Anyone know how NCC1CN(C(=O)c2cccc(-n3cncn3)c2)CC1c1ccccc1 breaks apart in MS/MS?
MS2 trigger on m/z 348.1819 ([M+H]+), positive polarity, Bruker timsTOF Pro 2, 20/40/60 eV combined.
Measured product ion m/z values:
(348.1826 0.680) (C20H22N5O+)
(331.1563 0.045) (C20H19N4O+)
(319.1555 0.041) (C19H19N4O+)
(172.0511 1.000) (C9H6N3O+)
(160.1130 0.022) (C11H14N+)
(144.0561 0.431) (C8H6N3+)
(143.0864 0.026) (C11H11+)
(131.0862 0.077) (C10H11+)
(128.0629 0.023) (C10H8+)
(117.0455 0.221)
(91.0545 0.047) (C7H7+)
(90.0345 0.289) (C6H4N+)
Collision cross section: 194.2
